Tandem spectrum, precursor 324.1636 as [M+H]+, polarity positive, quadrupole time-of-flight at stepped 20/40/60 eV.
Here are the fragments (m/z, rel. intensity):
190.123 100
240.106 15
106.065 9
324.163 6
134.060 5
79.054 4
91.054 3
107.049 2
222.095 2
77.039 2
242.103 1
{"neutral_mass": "323.1555", "fragments": "240.106 C12H18NO2S+; 190.123 C12H16NO+; 134.060 C8H8NO+; 106.065 C7H8N+; 79.054 C6H7+", "diagnostic_ions": "91.054 = benzyl/tropylium", "formula": "C17H25NO3S", "rdbe": "6", "smiles": "c1ccc(NC(=O)C(C)(C)C)cc1CS(=O)C1CCOCC1"}
